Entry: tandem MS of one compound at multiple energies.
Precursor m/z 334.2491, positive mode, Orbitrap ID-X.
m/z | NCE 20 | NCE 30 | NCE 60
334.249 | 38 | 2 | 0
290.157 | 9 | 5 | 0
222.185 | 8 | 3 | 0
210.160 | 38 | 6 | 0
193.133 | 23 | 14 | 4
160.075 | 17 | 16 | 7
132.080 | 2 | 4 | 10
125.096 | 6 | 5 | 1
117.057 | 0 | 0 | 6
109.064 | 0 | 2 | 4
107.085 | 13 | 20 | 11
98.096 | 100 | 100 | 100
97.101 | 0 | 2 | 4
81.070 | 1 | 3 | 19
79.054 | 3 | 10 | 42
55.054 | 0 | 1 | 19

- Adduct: [M+H]+
- What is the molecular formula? C19H31N3O2
- Structure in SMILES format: CC(C)c1noc(C2(NC(=O)CCC3CCCC3)CCCCC2)n1
